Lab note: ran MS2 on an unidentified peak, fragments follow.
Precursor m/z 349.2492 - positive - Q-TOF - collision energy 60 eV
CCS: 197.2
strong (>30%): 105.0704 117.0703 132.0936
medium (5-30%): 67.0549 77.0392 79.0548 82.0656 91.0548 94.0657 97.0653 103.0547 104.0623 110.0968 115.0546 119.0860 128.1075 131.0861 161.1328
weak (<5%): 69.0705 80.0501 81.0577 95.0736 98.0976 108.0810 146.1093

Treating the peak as [M+H]+ leaves a neutral of 349.2492 - 1.0073 = 348.2419 Da.
Taking C20H32N2O3 from the 17 candidates at 10 ppm (+1.8 ppm error, RDBE 6).
Sub-formulas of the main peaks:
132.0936 C10H12+, loss of C10H21N2O3
131.0861 C10H11+, loss of C10H22N2O3
119.0860 C9H11+, loss of C11H22N2O3
117.0703 C9H9+, loss of C11H24N2O3
97.0653 C6H9O+, loss of C14H24N2O2
91.0548 C7H7+, loss of C13H26N2O3; benzyl/tropylium
79.0548 C6H7+, loss of C14H26N2O3
Pretty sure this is C(N(C)C(=O)NCc1ccc(C(C)(C)CC)cc1)C1(O)CCOCC1 - formula checks out as C20H32N2O3.
